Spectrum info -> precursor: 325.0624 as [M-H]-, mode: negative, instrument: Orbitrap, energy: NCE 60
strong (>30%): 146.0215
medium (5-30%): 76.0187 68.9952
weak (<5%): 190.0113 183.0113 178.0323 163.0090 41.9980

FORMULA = C15H13F3N2OS
SMILES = c1(C(=O)NCC2(c3ccsc3)CC2)ccc(C(F)(F)F)nc1
